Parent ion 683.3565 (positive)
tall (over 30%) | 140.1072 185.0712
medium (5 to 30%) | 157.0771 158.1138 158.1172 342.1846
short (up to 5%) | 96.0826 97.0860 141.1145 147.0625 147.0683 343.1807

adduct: [2M+H]+
formula: C19H23N3O3
fragments: 185.0712 C11H9N2O+; 158.1172 C8H16NO2+; 157.0771 C10H9N2+; 140.1072 C8H14NO+; 96.0826 C6H10N+
smiles: O=C(O)CCC1CCCN(C(=O)Cc2ccc(-n3cccn3)cc2)C1
name: 3-(1-{2-[4-(1H-pyrazol-1-yl)phenyl]acetyl}piperidin-3-yl)propanoic acid
instrument: Bruker timsTOF Pro 2
collision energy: 60 eV
ccs: 250.3
